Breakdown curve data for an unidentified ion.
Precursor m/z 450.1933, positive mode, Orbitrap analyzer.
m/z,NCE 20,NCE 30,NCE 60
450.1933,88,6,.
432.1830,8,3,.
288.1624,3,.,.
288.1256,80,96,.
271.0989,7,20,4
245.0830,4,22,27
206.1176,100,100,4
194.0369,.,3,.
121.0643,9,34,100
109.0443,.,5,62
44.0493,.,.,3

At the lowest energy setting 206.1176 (C12H16NO2+) is the base peak; at the highest, 121.0643 (C8H9O+) is.
Adduct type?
[M+H]+
Main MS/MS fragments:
288.1256 C14H15FN5O+; 271.0989 C14H12FN4O+; 245.0830 C12H10FN4O+; 206.1176 C12H16NO2+; 121.0643 C8H9O+; 109.0443 C7H6F+
Deduce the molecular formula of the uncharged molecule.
C24H24FN5O3
Candidate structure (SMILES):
COc1ccc(CCC(=O)NCCn2ncc3c(=O)n(Cc4ccccc4F)cnc32)cc1
